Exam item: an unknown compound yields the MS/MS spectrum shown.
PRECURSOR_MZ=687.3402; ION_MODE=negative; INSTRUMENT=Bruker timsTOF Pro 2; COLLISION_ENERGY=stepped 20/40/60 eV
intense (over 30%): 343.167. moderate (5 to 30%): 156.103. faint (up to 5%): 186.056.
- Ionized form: [2M-H]-
- Neutral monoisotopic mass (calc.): 344.1736
- Which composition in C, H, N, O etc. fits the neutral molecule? C19H24N2O4
- Rings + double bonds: 9
- Substructure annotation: carboxylic acid; amide; lactam; benzene ring; piperidine
- Structural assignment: O=C(O)CCC1CCN(C(=O)CN2C(=O)CCc3ccccc32)CC1
- What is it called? 3-{1-[2-(2-oxo-1,2,3,4-tetrahydroquinolin-1-yl)acetyl]piperidin-4-yl}propanoic acid
